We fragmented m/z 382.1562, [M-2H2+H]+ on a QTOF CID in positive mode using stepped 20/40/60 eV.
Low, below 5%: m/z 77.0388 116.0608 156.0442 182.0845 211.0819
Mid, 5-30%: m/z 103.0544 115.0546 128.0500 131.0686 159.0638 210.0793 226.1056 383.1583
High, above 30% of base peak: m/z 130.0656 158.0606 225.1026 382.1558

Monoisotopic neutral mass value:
385.1790
Molecular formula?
C24H23N3O2
Any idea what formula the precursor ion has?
C24H20N3O2+
Can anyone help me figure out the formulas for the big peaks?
225.1026 C14H13N2O+, 158.0606 C10H8NO+, 130.0656 C9H8N+
Which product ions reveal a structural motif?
130.0656 = indolylmethyl (quinolinium)
RDBE:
15
Structure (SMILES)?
COc1ccc2[nH]cc(C3=CCN(Cc4cc5ccccc5[nH]c4=O)CC3)c2c1
